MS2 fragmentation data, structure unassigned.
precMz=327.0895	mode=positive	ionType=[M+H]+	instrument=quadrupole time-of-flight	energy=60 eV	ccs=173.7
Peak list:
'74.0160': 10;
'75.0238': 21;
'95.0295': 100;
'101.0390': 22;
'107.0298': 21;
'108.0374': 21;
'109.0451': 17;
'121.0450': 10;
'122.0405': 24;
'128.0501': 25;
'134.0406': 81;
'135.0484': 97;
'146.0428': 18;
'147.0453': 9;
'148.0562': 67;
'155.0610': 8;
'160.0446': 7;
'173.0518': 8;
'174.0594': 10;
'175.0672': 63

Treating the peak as [M+H]+ leaves a neutral of 327.0895 - 1.0073 = 326.0822 Da.
Formula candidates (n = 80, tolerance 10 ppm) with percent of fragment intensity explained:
C13H12F2N4O4 -1.3 ppm, 100%
C16H11FN4O3 +2.2 ppm, 100%
C14H13F3N4S +2.8 ppm, 100%
Candidates C16H11FN4O3 and C13H12F2N4O4 explain the spectrum equally; C16H11FN4O3 is correct (+2.2 ppm, RDBE 13).
Subformula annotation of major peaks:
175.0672 C10H8FN2+, loss of C6H4N2O3
174.0594 C10H7FN2+, loss of C6H5N2O3
173.0518 C10H6FN2+, loss of C6H6N2O3
160.0446 C9H5FN2+, loss of C7H7N2O3
109.0451 C7H6F+, loss of C9H6N4O3; fluorobenzyl
95.0295 C6H4F+, loss of C10H8N4O3
Explained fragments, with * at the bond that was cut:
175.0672 *Cc1ccn(-c2cccc(F)c2)n1
174.0594 *Cc1ccn(-c2cccc(F)c2)n1
173.0518 *Cc1ccn(-c2cccc(F)c2)n1
160.0446 *c1ccn(-c2cccc(F)c2)n1
Compound: O=c1oc(-c2ccco2)nn1Cc1ccn(-c2cccc(F)c2)n1; Formula: C16H11FN4O3
